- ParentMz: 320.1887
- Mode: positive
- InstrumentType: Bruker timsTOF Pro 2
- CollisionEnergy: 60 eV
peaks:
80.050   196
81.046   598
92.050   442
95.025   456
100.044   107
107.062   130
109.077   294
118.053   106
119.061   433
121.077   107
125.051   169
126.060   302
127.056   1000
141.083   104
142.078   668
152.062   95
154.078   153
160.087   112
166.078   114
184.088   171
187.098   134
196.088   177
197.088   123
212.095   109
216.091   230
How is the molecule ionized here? [M+H]+
Which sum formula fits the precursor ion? C16H23FN5O+
Fragment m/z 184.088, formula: C8H11FN3O+
Provide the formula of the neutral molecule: C16H22FN5O
Substructures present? aniline nitrogen; pyrazole; pyrimidine; aryl fluoride
Structure, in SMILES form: CCc1ncnc(NC2CCOC2c2ccnn2C(C)C)c1F
